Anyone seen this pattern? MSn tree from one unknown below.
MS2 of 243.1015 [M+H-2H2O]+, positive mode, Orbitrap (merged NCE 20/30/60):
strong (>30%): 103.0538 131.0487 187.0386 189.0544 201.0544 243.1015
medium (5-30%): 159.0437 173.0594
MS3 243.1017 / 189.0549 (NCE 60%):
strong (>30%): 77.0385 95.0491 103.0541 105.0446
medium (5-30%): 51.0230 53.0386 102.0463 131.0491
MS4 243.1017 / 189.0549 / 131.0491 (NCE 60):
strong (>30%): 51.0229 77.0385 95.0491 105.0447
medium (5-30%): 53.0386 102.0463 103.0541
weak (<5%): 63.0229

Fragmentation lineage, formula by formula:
C15H15O3+, minus C4H6 gives C11H9O3+, minus C2H2O2 gives C9H7O+
Formula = C15H18O5
Class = Coumarins and derivatives
Np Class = Shikimates and Phenylpropanoids; Coumarins; Simple coumarins
Name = Meranzin
Smiles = C(c1c(OC)ccc2ccc(=O)oc12)C(O)C(C)(C)O
Reported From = Murraya paniculata, Phebalium tuberculosum and 6 more
